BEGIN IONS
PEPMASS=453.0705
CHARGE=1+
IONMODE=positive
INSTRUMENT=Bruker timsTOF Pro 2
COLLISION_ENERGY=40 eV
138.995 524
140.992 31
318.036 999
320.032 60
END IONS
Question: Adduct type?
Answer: [M+H]+
Question: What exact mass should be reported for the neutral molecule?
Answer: 452.0631
Question: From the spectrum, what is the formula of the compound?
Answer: C20H21ClN2O4S2
Question: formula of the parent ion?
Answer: C20H22ClN2O4S2+
Question: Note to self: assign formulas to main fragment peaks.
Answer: 318.036 C16H13ClNO2S+, 138.995 C7H4ClO+
Question: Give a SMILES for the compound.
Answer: O=C(Nc1sc2c(c1C(=O)NC1CCS(=O)(=O)C1)CCCC2)c1ccc(Cl)cc1
